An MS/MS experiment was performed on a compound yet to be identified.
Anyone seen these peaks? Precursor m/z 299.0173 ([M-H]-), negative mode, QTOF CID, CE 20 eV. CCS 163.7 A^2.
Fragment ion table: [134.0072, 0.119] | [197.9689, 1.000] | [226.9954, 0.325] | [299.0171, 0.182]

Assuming [M-H]-, subtracting the adduct gives 299.0173 + 1.0073 = 300.0246 Da for the neutral.
73 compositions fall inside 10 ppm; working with C11H12N2O4S2 (+2.4 ppm; RDBE 7).
Fragments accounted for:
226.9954 C8H7N2O2S2-, loss of C3H4O2
197.9689 C7H4NO2S2-, loss of C4H7NO2
134.0072 C7H4NS-, loss of C4H7NO4S
Give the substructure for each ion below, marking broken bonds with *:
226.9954 *N(C)S(=O)(=O)c1ccc2ncsc2c1
197.9689 *S(=O)(=O)c1ccc2ncsc2c1
134.0072 *c1ccc2ncsc2c1
It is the C11H12N2O4S2 compound drawn as n1csc2cc(S(=O)(=O)N(C)C(C)C(=O)O)ccc12.
